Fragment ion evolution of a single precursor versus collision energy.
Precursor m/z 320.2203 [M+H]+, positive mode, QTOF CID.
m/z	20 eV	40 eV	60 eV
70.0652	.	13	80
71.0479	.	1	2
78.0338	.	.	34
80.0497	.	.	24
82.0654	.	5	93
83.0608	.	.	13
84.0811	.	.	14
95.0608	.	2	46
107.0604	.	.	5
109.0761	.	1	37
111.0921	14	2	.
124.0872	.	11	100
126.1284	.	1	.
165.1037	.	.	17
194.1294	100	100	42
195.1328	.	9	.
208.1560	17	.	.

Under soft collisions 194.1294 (C10H16N3O+) leads; under hard collisions 124.0872 (C6H10N3+) leads.
Formula	C15H25N7O
Smiles	CCCCn1nnnc1CN1CCCC1c1noc(C(C)C)n1
